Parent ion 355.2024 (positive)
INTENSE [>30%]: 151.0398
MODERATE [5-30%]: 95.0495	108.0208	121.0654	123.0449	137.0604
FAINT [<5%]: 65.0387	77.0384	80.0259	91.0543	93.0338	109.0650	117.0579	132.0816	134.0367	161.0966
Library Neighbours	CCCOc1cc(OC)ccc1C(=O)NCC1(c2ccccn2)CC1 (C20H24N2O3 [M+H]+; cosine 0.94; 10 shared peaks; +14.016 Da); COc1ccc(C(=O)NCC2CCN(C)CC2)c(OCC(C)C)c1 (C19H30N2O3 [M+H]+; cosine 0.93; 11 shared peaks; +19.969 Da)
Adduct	[M+H]+
Neutral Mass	354.1943
Formula	C21H26N2O3
Precursor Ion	C21H27N2O3+
Smiles	COc1ccc(C(=O)NCC2(c3ccccn3)CC2)c(OCC(C)C)c1
Instrument	Bruker timsTOF Pro 2
Collision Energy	60 eV
Ccs	188.5
